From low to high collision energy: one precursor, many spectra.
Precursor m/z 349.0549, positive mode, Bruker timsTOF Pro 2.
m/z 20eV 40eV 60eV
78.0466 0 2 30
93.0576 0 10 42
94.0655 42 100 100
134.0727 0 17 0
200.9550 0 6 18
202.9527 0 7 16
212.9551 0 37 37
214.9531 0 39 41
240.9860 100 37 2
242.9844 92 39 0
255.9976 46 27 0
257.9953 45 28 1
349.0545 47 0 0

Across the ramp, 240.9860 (C10H10BrO2+) is the base peak at the low end and 94.0655 (C6H8N+) at the high end.
Which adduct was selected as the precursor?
[M+H]+
Which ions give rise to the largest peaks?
255.9976 C10H11BrNO2+; 240.9860 C10H10BrO2+; 212.9551 C8H6BrO2+; 200.9550 C7H6BrO2+; 134.0727 C9H10O+; 94.0655 C6H8N+; 93.0576 C6H7N+
Suggest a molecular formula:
C16H17BrN2O2
Please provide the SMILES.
Brc1cc(CNCc2cccnc2)cc2c1OCCCO2
